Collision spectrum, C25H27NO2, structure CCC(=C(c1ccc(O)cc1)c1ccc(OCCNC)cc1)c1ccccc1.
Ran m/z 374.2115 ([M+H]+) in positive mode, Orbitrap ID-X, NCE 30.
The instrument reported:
    58.065	100 = C3H8N+
    145.065	7 = C10H9O+
    223.112	6 = C16H15O+
